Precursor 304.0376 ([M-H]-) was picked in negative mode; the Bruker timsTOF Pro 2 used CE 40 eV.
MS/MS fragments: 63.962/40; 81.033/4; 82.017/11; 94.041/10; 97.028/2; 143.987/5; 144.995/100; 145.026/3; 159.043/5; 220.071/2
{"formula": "C11H10F3N3O2S", "smiles": "O=S(=O)(Cc1ccccc1C(F)(F)F)Nc1cn[nH]c1"}
